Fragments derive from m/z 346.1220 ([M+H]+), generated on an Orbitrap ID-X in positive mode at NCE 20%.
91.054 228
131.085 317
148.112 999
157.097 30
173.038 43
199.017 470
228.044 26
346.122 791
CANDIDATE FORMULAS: C17H19N3O3S (0.0 ppm), C15H21FNO5P (+1.7 ppm), C10H19N9OS2 (-2.0 ppm); 36 CHNOPSFCl formulas within 5 ppm
FORMULA: C17H19N3O3S
SMILES: CC1(c2ccccc2)CN(C(=O)Nc2ccc(S(C)(=O)=O)cn2)C1
